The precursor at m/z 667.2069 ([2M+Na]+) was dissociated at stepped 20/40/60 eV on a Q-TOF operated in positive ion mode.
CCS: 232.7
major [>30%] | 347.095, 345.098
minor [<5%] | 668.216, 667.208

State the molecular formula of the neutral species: C16H19ClN2O3.
